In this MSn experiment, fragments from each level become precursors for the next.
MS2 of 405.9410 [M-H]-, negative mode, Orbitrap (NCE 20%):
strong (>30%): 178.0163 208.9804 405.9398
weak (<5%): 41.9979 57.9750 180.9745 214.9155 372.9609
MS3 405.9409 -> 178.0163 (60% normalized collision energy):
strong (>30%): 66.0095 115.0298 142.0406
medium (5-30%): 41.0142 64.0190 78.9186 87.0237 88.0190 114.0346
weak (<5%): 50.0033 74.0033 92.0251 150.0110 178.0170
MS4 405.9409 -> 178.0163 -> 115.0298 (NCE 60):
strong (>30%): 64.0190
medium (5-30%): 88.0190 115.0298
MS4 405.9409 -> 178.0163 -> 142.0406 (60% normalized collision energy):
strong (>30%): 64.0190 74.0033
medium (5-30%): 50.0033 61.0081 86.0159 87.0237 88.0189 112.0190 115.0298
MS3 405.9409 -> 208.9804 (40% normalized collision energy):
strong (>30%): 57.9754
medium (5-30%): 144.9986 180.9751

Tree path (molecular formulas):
C16H10BrClN3OS- -(C8H5BrOS)-> C8H5ClN3- -(ClH)-> C8H4N3-
FORMULA: C16H11BrClN3OS
SMILES: O=C(CSc1n[nH]c(-c2ccccc2Cl)n1)c1ccc(Br)cc1
NAME: 1-(4-bromophenyl)-2-{[3-(2-chlorophenyl)-1H-1,2,4-triazol-5-yl]sulfanyl}ethanone
